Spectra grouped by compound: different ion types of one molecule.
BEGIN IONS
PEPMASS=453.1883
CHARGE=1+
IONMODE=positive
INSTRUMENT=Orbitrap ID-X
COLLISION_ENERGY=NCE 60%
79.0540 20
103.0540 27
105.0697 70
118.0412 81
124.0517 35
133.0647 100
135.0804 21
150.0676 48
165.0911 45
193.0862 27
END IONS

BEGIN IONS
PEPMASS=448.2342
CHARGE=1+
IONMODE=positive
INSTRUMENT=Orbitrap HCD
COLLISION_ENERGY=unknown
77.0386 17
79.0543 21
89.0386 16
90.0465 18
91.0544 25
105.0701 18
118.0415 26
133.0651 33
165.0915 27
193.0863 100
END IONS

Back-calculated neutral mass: 430.1991 from 453.1883 as [M+Na]+, 430.2004 from 448.2342 as [M+NH4]+.
Formula: C24H30O7
Fragments: from the [M+NH4]+ precursor, 193.0863 C11H13O3+, 165.0915 C10H13O2+, 133.0651 C9H9O+, 118.0415 C8H6O+, 91.0544 C7H7+
Smiles: C=CCc1cc(OC)c(OC(C)C(OC(C)=O)c2ccc(OC)c(OC)c2)c(OC)c1
Name: Maceneolignan H
Reported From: Myristica fragrans
